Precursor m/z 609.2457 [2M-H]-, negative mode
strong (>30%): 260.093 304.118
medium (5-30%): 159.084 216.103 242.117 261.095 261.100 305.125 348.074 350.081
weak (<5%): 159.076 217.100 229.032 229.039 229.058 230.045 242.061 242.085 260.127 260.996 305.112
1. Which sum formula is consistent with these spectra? C16H19NO5
2. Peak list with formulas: 304.118 C16H18NO5-, 260.093 C14H14NO4-, 216.103 C13H14NO2-
3. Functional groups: carboxylic acid; amide; alcohol; benzene ring; furan
4. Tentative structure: Cc1ccc(C)c2c(C)c(C(=O)NC(C(=O)O)C(C)O)oc12
5. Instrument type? Bruker timsTOF Pro 2
6. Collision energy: 40 eV
7. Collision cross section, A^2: 233.5
